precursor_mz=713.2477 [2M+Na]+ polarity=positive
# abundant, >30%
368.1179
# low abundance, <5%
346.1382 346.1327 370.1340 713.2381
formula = C18H17F2N3O2
fragments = 368.1179 C18H17F2N3NaO2+
instrument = Bruker timsTOF Pro 2
collision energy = 20 eV
ccs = 253.7
